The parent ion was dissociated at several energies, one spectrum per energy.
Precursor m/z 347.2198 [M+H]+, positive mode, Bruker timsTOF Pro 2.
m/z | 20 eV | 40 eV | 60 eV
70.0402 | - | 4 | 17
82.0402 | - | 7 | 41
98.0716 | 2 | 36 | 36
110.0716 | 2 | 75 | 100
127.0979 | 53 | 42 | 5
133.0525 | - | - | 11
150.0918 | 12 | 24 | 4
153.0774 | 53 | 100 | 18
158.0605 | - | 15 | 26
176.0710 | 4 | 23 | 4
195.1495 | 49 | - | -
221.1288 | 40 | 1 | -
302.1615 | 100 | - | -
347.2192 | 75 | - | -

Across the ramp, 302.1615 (C15H20N5O2+) is the base peak at the low end and 110.0716 (C5H8N3+) at the high end.
{"fragments": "302.1615 C15H20N5O2+, 221.1288 C12H17N2O2+, 195.1495 C11H19N2O+, 176.0710 C10H10NO2+, 158.0605 C10H8NO+, 153.0774 C6H9N4O+, 150.0918 C9H12NO+, 133.0525 C6H5N4+", "formula": "C17H26N6O2", "smiles": "CCn1cnnc1CNC(=O)NCC(c1cccc(OC)c1)N(C)C"}
